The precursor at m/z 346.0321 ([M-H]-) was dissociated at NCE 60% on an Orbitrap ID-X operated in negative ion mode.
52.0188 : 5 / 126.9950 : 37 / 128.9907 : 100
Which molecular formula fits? C14H15ClFNO4S
Parent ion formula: C14H14ClFNO4S-
Write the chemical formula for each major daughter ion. 128.9907 C6H3ClF-
Rings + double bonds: 7
Which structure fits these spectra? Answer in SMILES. O=C(O)C1C2CCCC2CN1S(=O)(=O)c1cccc(Cl)c1F
